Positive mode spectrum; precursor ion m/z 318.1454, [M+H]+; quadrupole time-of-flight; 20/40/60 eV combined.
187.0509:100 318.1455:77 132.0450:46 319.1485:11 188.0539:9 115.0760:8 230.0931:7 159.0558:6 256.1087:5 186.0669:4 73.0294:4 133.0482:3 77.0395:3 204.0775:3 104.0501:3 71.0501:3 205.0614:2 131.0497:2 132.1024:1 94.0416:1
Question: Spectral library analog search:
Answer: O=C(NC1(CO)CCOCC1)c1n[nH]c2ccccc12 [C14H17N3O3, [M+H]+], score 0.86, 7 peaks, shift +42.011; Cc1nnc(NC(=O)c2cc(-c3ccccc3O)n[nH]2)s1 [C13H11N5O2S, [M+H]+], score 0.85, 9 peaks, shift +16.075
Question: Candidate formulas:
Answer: C16H19N3O4 (+1.8 ppm), C13H20FN3O5 (-1.8 ppm), C14H24NO5P (-3.4 ppm), C7H18F3N9S (+7.3 ppm), C10H24ClN3O6 (+8.7 ppm); 41 CHNOPSFCl formulas within 10 ppm
Question: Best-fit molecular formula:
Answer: C16H19N3O4
Question: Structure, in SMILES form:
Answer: CC(NC(=O)c1cc(-c2ccc(O)cc2)n[nH]1)C1COCCO1
